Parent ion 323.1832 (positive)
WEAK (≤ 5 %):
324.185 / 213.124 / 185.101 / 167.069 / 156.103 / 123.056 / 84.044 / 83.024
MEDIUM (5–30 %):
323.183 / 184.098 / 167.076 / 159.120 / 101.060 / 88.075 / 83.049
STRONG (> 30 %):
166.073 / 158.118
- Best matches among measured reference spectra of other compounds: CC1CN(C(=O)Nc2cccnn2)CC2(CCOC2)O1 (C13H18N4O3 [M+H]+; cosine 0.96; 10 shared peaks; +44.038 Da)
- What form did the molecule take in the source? [M+H]+
- Anyone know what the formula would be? C14H22N6O3
- Report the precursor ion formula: C14H23N6O3+
- Assign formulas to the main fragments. 184.098 C9H14NO3+; 166.073 C6H8N5O+; 158.118 C8H16NO2+; 101.060 C5H9O2+; 88.075 C4H10NO+
- RDBE: 7
- Compound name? N-[(1-cyclopropyl-1H-1,2,3,4-tetrazol-5-yl)methyl]-7-methyl-2,6-dioxa-9-azaspiro[4.5]decane-9-carboxamide
- Report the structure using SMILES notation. CC1CN(C(=O)NCc2nnnn2C2CC2)CC2(CCOC2)O1
- Which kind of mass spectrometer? Bruker timsTOF Pro 2
- CE: 20 eV
- CCS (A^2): 179.4
